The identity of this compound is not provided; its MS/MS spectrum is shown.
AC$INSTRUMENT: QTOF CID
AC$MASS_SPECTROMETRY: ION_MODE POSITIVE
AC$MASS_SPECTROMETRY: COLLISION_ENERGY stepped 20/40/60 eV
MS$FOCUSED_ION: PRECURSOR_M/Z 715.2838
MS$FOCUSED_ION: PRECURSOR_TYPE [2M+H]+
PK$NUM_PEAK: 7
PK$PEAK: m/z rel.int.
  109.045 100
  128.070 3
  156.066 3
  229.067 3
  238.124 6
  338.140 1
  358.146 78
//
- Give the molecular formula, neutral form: C20H20FNO4
- Which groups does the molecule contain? carboxylic acid; amide; benzene ring; piperidine; aryl fluoride
- SMILES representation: O=C(O)C1CCN(C(=O)c2ccccc2OCc2ccc(F)cc2)CC1
